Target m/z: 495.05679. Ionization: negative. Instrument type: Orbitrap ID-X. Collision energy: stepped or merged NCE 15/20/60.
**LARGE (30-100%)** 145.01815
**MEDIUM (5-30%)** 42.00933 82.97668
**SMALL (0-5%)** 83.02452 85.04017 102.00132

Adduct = [M-H]-
Formula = C15H18F2N6O7S2
Fragments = 82.97668 CHF2S-
Rdbe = 9
Class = Organic acids and derivatives > Carboxylic acids and derivatives > Amino acids, peptides, and analogues
Smiles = COC1(NC(=O)CSC(F)F)C(=O)N2C(C(=O)O)=C(CSc3nnnn3CCO)COC21
Name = Flomoxef
